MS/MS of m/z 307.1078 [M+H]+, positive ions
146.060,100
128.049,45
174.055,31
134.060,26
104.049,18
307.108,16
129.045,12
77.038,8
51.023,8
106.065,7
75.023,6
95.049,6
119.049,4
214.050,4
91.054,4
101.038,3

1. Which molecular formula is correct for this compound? C18H14N2O3
2. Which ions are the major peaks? 174.055 C10H8NO2+; 146.060 C9H8NO+; 134.060 C8H8NO+; 128.049 C9H6N+; 104.049 C7H6N+
3. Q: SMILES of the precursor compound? O=C(COC(=O)c1ccc2ccccc2n1)Nc1ccccc1
4. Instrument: Orbitrap ID-X, MSn scans merged into one pseudo-MS2
5. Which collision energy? stepped or merged NCE 20/30/40/60
